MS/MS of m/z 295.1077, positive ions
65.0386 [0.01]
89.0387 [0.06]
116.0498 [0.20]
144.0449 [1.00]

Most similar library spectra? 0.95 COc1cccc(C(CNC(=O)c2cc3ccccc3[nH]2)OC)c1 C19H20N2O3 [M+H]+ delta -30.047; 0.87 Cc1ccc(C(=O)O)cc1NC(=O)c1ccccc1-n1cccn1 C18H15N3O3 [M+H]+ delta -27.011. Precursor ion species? [M+H]+. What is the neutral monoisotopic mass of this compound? 294.1004. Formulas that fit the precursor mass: C17H14N2O3 (-0.1 ppm), C12H15ClN6O (+2.8 ppm), C11H20Cl2N4O (-3.4 ppm), C12H23ClN2S2 (+4.4 ppm); 20 CHNOPSFCl formulas within 5 ppm. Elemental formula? C17H14N2O3. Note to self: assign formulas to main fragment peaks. 144.0449 C9H6NO+, 116.0498 C8H6N+, 89.0387 C7H5+. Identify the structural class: Benzene and substituted derivatives. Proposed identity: Cephalandole B. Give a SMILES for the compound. C(=O)(Nc1ccccc1C(=O)OC)c1c[nH]c2ccccc12. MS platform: Orbitrap ID-X. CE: NCE 60.
